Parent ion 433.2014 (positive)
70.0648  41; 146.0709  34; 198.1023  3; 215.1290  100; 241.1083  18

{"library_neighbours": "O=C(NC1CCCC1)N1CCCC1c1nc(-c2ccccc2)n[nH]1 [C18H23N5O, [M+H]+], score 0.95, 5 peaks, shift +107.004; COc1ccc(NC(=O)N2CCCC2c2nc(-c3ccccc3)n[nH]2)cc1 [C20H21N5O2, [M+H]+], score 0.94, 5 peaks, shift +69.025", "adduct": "[M+H]+", "candidate_formulas": "C20H28N6O3S (-0.5 ppm), C21H34Cl2N2O3 (-1.2 ppm), C25H30F2O2S (+1.5 ppm), C17H30Cl2N8O (+5.0 ppm); 81 CHNOPSFCl formulas within 5 ppm", "formula": "C20H28N6O3S", "diagnostic_ions": "70.0648 = pyrrolinium (proline/pyrrolidine immonium)", "smiles": "CCS(=O)(=O)N1CCC(NC(=O)N2CCCC2c2nc(-c3ccccc3)n[nH]2)CC1", "instrument": "Orbitrap ID-X", "collision_energy": "NCE 30%"}
